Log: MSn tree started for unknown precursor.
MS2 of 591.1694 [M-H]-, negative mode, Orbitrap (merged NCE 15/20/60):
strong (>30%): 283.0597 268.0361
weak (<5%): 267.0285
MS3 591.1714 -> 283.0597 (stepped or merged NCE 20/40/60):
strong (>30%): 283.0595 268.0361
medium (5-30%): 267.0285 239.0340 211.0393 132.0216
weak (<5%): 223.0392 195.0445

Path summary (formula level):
C28H31O14- -(C12H20O9)-> C16H11O5-
Question: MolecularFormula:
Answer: C28H32O14
Question: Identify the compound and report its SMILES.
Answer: COc1ccc(-c2coc3cc(OC4OC(COC5OC(C)C(O)C(O)C5O)C(O)C(O)C4O)cc(O)c3c2=O)cc1
